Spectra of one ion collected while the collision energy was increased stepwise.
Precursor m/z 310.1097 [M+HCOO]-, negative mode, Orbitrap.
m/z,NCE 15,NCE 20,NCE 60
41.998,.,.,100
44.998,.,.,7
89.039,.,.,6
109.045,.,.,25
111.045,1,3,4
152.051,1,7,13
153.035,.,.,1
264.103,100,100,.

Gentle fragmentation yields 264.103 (C14H15FNO3-) as the main ion, while stronger fragmentation makes 41.998 (CNO-) the main ion.
Question: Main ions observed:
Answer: 264.103 C14H15FNO3-; 109.045 C7H6F-; 41.998 CNO-
Question: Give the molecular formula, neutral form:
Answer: C14H16FNO3
Question: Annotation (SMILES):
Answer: Cc1ccc(F)cc1C(=O)NC1CCC(C(=O)O)C1
